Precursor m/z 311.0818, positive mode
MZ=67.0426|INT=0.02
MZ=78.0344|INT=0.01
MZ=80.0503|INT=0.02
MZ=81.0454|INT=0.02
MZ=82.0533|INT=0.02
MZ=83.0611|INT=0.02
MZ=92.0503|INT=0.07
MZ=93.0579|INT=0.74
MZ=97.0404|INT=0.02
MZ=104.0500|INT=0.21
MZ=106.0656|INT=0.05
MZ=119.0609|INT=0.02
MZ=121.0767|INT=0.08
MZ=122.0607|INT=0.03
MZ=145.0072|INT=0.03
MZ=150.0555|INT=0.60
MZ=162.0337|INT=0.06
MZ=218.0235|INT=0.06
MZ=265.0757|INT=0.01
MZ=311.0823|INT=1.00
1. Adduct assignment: [M+H]+
2. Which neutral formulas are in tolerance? C13H10N8S (-1.3 ppm), C12H14N4O4S (+3.1 ppm), C9H12F2N4O6 (+6.6 ppm); 64 CHNOPSFCl formulas within 10 ppm
3. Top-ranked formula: C12H14N4O4S
4. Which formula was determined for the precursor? C12H15N4O4S+
5. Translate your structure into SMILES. Cn1nccc1S(=O)(=O)NC(Cc1ccncc1)C(=O)O
6. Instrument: Bruker timsTOF Pro 2
7. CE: 20/40/60 eV combined
